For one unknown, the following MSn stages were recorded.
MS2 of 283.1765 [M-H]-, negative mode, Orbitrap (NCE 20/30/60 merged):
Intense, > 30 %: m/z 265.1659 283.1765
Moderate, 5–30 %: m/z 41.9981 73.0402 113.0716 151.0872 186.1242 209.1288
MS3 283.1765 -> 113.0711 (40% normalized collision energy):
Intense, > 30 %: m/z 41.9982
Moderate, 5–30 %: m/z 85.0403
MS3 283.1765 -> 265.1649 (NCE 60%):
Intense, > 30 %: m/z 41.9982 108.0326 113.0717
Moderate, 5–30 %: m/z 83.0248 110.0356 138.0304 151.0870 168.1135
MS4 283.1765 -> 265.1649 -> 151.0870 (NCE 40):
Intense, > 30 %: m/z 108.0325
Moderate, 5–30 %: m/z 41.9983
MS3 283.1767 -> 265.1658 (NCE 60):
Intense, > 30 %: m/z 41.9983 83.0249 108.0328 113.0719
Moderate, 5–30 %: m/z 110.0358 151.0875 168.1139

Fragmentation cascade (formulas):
C13H23N4O3- -(C8H14N2O2)-> C5H9N2O-
C13H23N4O3- -(H2O)-> C13H21N4O2- -(C5H10N2O)-> C8H11N2O-
FORMULA	C13H24N4O3
SMILES	CC(C)CC(NC(=O)C1CCCN1)C(=O)NCC(N)=O
NAME	Melanostatin
REPORTED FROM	Streptomyces clavifer
